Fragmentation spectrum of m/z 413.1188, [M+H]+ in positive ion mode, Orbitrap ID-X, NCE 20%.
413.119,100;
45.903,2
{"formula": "C19H17FN6O2S"}
